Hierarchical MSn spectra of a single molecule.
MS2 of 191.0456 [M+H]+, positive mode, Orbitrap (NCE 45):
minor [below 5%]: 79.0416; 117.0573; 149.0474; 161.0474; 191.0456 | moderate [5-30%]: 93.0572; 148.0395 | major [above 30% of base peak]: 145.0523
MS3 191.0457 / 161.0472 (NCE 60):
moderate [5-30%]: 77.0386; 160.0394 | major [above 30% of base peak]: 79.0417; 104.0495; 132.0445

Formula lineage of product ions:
C9H7N2O3+, minus NO gives C9H7NO2+
FORMULA: C9H6N2O3
SMILES: O=[N+]([O-])c1ccc(O)c2ncccc12
NAME: Nitroxoline
